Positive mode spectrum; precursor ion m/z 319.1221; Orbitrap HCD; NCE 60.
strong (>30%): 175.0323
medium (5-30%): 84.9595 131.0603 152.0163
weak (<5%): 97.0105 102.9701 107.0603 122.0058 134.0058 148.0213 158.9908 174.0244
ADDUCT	[M+H]+
FRAGMENTS	175.0323 C9H7N2S+
FORMULA	C15H18N4O2S
RDBE	9
SMILES	O=C(NCc1nccnc1-c1cccs1)NC1CCOCC1
